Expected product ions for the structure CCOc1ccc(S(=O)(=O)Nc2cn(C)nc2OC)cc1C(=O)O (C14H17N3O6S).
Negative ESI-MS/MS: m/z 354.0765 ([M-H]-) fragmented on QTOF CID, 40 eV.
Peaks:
139.9936 : 100
141.0015 : 45
108.0217 : 42
155.9886 : 34
251.0362 : 16
92.0264 : 16
76.0318 : 14
121.0300 : 13
185.0277 : 8
282.0551 : 8
168.9966 : 8
93.0343 : 6
105.0352 : 3
190.0291 : 3
266.0617 : 2
